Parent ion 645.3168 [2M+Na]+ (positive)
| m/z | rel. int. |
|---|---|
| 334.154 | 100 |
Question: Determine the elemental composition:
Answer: C18H21N3O2
Question: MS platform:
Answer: Bruker timsTOF Pro 2
Question: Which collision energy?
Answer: 20 eV
Question: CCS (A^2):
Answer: 238.2
